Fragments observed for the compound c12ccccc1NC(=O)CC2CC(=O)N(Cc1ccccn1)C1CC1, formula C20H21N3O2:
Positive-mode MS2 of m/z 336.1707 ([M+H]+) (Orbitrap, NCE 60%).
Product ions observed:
{65.039, 3}
{80.050, 3} = C5H6N+
{92.050, 7} = C6H6N+
{93.058, 30} = C6H7N+
{94.065, 6} = C6H8N+
{107.061, 2} = C6H7N2+
{110.060, 58} = C6H8NO+
{117.058, 7} = C8H7N+
{128.050, 8} = C9H6N+
{132.081, 14} = C9H10N+
{146.061, 100} = C9H8NO+
{149.108, 33} = C9H13N2+
